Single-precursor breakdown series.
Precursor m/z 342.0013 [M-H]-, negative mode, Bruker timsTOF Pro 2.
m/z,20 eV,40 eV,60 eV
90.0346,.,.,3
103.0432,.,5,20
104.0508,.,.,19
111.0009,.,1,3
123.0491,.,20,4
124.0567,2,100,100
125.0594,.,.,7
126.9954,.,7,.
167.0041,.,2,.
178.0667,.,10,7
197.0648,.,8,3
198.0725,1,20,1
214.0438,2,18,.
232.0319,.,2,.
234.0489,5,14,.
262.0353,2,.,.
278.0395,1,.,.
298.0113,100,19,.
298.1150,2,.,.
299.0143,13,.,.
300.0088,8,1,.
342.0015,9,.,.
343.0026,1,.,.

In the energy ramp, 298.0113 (C13H10ClFNO2S-) starts as the base peak and 124.0567 (C7H7FN-) ends as it.
FRAGMENTS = 298.0113 C13H10ClFNO2S-; 124.0567 C7H7FN-; 123.0491 C7H6FN-; 104.0508 C7H6N-; 103.0432 C7H5N-
FORMULA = C14H11ClFNO4S
SMILES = Cc1ccc(NS(=O)(=O)c2ccc(C(=O)O)cc2Cl)c(F)c1
